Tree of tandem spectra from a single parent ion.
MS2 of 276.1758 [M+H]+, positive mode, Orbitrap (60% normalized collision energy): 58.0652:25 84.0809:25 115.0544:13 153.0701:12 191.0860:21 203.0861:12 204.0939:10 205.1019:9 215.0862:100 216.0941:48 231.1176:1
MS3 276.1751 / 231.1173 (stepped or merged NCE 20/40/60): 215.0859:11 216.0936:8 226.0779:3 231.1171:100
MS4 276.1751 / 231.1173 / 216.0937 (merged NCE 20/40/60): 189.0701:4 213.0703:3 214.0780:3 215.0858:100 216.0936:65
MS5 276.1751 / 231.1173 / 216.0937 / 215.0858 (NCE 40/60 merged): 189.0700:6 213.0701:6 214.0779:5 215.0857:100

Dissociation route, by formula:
C20H22N+, minus C2H7N gives C18H15+, minus CH3 gives C17H12+, minus H gives C17H11+
Q: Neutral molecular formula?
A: C20H21N
Q: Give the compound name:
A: cyclobenzaprine
Q: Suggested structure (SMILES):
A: CN(C)CCC=C1c2ccccc2C=Cc2ccccc21
